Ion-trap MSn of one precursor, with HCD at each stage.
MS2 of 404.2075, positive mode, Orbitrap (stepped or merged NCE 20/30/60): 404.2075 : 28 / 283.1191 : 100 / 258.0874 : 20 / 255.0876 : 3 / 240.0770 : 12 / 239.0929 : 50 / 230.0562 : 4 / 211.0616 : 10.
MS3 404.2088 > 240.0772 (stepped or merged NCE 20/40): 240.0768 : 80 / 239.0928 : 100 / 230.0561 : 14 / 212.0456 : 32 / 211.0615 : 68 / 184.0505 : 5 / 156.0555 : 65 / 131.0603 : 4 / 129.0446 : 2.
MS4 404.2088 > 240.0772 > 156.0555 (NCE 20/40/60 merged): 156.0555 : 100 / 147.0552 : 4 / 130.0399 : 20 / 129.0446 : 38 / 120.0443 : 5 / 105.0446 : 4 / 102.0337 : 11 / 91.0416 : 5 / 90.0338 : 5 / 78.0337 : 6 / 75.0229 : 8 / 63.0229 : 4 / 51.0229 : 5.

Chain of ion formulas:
C23H26N5O2+ -(C10H16N2)-> C13H10N3O2+ -(C4H4O2)-> C9H6N3+
Which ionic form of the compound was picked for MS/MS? [M+H]+
Identify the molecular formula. C23H25N5O2
Known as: 5-ETHYL-N-{2-[ETHYL(PHENYL)AMINO]ETHYL}-4-OXO-4H,5H-PYRAZOLO[1,5-A]QUINOXALINE-2-CARBOXAMIDE
Can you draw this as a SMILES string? CCN(CCNC(=O)c1cc2c(=O)n(CC)c3ccccc3n2n1)c1ccccc1
